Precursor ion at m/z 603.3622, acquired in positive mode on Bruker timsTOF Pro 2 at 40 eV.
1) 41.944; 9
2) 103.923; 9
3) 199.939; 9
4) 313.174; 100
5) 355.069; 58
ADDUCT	[2M+Na]+
FORMULA	C14H22N6O
PRECURSOR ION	C28H44N12NaO2+
